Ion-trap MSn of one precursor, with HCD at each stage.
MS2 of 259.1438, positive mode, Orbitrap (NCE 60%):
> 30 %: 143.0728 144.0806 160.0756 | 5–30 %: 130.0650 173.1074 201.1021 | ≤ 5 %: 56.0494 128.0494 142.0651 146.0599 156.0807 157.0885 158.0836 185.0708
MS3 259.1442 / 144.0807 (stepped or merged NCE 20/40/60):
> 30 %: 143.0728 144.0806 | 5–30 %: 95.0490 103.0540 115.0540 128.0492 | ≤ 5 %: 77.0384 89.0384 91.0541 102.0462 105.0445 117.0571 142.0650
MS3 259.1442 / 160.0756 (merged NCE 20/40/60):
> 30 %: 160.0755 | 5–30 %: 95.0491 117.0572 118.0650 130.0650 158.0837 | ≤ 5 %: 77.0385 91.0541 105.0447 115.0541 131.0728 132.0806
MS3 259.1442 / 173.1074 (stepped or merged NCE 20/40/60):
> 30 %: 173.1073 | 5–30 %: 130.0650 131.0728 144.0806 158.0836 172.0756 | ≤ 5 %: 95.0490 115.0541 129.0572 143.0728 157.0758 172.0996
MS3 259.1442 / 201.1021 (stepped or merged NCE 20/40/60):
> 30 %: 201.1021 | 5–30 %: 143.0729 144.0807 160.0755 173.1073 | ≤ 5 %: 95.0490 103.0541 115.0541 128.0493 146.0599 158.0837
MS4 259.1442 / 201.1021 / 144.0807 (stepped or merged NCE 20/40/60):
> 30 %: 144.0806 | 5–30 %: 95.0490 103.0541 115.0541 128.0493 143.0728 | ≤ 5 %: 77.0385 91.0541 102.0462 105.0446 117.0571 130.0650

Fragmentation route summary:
C15H19N2O2+, minus C5H9NO2 gives C10H10N+
C15H19N2O2+, minus C4H6O2 gives C11H13N2+
C15H19N2O2+, minus C3H6O gives C12H13N2O+, minus C2H3NO gives C10H10N+
ADDUCT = [M+H]+
FORMULA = C15H18N2O2
SMILES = Cc1cc(C(=O)N(C)C(C)CO)c2ccccc2n1
